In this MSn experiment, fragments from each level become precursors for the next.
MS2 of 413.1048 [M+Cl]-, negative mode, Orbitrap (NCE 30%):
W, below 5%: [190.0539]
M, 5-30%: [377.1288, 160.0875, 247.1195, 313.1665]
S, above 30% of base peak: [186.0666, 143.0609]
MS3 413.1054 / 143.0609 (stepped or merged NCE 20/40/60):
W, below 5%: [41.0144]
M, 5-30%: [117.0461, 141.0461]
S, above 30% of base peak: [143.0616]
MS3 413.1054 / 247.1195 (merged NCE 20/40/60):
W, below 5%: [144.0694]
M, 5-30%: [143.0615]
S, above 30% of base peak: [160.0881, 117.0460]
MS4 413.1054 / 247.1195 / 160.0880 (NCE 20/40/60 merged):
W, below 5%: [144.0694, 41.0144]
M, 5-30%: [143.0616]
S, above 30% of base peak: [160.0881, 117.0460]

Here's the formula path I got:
C17H22ClN4O4S-, minus C5H7ClO2S gives C12H15N4O2-, minus C3H5NO2 gives C9H10N3-
formula: C17H22N4O4S
smiles: CC(NC(=O)N1CCOC2(CCS(=O)(=O)C2)C1)c1nc2ccccc2[nH]1
